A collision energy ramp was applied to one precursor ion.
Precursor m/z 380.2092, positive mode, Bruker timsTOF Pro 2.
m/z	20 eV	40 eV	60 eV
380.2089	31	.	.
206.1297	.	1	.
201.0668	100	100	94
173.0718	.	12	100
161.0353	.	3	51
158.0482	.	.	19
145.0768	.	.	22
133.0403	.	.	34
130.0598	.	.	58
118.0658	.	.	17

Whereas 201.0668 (C11H9N2O2+) is the most intense fragment under gentle conditions, 173.0718 (C10H9N2O+) prevails under harsh ones.
1. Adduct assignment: [M+H]+
2. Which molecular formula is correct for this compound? C21H25N5O2
3. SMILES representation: CCn1nccc1C1CCN(C(=O)c2ccc3c(c2)[nH]c(=O)n3C2CC2)CC1
4. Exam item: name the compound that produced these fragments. 1-cyclopropyl-5-[4-(1-ethyl-1H-pyrazol-5-yl)piperidine-1-carbonyl]-2,3-dihydro-1H-1,3-benzodiazol-2-one
